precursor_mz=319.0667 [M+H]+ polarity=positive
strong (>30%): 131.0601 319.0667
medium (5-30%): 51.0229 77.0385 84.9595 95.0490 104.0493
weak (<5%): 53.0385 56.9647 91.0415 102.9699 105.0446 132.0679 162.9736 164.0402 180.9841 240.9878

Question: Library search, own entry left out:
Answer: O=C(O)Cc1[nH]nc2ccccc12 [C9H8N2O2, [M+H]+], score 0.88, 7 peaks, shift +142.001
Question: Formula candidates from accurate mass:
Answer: C10H14ClF3N2O4 (0.0 ppm), C16H15ClN2OS (+0.2 ppm), C12H5F3N8 (+1.6 ppm), C10H16F2O7S (+3.0 ppm), C10H19FO6S2 (-4.0 ppm); 35 CHNOPSFCl formulas within 5 ppm
Question: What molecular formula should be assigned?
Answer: C16H15ClN2OS
Question: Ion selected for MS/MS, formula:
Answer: C16H16ClN2OS+
Question: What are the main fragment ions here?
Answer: 132.0679 C8H8N2+, 131.0601 C8H7N2+, 95.0490 C6H7O+, 77.0385 C6H5+
Question: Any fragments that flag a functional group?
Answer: 77.0385 = phenyl
Question: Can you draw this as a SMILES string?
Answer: Clc1ccc(OCCSCc2nc3ccccc3[nH]2)cc1
Question: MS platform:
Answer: Orbitrap ID-X, MSn scans merged into one pseudo-MS2
Question: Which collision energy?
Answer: stepped or merged NCE 20/30/40/60
